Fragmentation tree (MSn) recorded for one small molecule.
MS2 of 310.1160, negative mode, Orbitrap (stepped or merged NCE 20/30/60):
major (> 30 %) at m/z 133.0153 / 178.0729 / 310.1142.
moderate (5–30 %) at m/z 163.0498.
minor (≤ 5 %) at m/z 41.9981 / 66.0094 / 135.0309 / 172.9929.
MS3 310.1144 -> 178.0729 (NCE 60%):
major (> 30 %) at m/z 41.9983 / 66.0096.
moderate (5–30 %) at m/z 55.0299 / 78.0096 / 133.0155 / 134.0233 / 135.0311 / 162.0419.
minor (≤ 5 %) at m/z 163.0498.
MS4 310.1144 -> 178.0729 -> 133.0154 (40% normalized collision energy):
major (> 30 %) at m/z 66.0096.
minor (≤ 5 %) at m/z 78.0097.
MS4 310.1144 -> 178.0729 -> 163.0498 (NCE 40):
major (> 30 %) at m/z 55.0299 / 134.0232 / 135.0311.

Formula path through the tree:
C12H16N5O5- -(C5H8O4)-> C7H8N5O- -(C2H7N)-> C5HN4O-
C12H16N5O5- -(C5H8O4)-> C7H8N5O- -(CH3)-> C6H5N5O-
Ion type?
[M-H]-
What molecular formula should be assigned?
C12H17N5O5
Compound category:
Purine nucleosides
Output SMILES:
CN(C)c1nc(=O)c2ncn(C3OC(CO)C(O)C3O)c2[nH]1
What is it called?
N,N-Dimethylguanosine
